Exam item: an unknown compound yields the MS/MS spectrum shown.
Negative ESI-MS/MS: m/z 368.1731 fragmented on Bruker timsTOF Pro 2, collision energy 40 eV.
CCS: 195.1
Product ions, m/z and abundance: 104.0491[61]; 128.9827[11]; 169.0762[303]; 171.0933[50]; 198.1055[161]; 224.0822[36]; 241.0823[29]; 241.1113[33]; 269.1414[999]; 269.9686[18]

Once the [M+HCOO]- adduct is accounted for, M = 368.1731 - 44.9982 = 323.1749 Da.
Even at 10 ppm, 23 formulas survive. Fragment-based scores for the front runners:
C18H21N5O +0.9 ppm, 97%
C15H22FN5O2 -2.6 ppm, 96%
C16H26N3O2P -4.2 ppm, 94%
C15H31ClNO2P -9.9 ppm, 94%
Formula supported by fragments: C18H21N5O, +0.9 ppm, RDBE 11.
Reading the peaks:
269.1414 C15H17N4O-, loss of C4H5NO2
241.1113 C13H13N4O-, loss of C6H9NO2
224.0822 C13H10N3O-, loss of C6H12N2O2
198.1055 C12H12N3-, loss of C7H10N2O3
171.0933 C11H11N2-, loss of C8H11N3O3
169.0762 C11H9N2-, loss of C8H13N3O3
104.0491 C7H6N-, loss of C12H16N4O3
Formula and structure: C18H21N5O; CCN(CCC#N)C(=O)CNc1ccc(-c2nccc(C)n2)cc1
